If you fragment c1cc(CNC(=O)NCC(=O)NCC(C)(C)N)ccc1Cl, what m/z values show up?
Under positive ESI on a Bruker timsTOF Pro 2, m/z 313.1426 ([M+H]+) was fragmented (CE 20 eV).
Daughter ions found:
72.0815	9	C4H10N+
89.1078	4	C4H13N2+
128.1187	32	C6H14N3+
129.1025	100	C6H13N2O+
146.1291	83	C6H16N3O+
154.0982	5	C7H12N3O+
155.0823	16	C7H11N2O2+
172.1085	10	C7H14N3O2+
225.0428	13	C10H10ClN2O2+
295.1323	22	C14H20ClN4O+
296.1200	20
313.1428	36	C14H22ClN4O2+
CCS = 164.6
